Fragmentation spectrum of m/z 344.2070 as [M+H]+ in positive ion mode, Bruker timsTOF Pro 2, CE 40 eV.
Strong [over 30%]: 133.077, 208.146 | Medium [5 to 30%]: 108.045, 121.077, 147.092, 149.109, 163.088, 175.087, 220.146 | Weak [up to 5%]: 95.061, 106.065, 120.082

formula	C18H25N5O2
fragments	220.146 C12H18N3O+, 208.146 C11H18N3O+, 175.087 C10H11N2O+, 163.088 C9H11N2O+, 149.109 C9H13N2+, 147.092 C9H11N2+, 133.077 C8H9N2+, 121.077 C7H9N2+
smiles	CCN1C(=O)CCC(CNC(=O)c2[nH]ccc2C)C1c1cnn(C)c1
